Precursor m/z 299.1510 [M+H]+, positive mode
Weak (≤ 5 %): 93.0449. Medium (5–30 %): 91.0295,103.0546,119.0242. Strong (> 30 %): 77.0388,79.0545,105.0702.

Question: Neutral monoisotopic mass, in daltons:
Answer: 298.1430
Question: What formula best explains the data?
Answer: C16H18N4O2
Question: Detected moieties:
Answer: amide, urea, benzene ring, pyridine
Question: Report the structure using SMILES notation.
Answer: Cc1ccc(CN(C)C(=O)Nc2cccc(C(N)=O)n2)cc1
Question: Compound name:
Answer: 6-({methyl[(4-methylphenyl)methyl]carbamoyl}amino)pyridine-2-carboxamide
Question: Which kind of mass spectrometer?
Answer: Bruker timsTOF Pro 2
Question: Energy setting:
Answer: 60 eV
Question: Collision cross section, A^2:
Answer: 171.2
